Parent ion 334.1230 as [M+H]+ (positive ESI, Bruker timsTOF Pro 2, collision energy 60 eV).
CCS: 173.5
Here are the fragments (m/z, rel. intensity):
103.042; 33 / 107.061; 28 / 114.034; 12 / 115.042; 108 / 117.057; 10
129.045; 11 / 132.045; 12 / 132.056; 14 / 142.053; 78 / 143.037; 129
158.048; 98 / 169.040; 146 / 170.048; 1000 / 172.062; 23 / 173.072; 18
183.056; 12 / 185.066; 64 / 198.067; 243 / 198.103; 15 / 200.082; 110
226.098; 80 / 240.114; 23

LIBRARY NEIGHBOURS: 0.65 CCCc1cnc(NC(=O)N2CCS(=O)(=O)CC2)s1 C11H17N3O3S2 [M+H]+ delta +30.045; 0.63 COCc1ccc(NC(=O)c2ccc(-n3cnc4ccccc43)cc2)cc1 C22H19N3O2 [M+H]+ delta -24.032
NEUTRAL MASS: 333.1147
FORMULA: C16H19N3O3S
FRAGMENTS: 226.098 C13H12N3O+; 200.082 C11H10N3O+; 198.067 C11H8N3O+; 170.048 C10H6N2O+; 169.040 C10H5N2O+
SMILES: CCS(=O)(=O)CC(C)N(C)c1ncnc2c1oc1ccccc12
